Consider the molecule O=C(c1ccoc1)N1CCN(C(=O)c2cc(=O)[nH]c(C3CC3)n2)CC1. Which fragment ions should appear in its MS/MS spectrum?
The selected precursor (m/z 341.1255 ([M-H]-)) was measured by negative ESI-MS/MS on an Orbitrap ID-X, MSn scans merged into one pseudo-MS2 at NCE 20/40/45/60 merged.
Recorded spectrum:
41.9982/11
66.0348/30
110.0244/3
135.0561/57
160.0515/20
204.0775/33
229.1092/20
341.1249/100
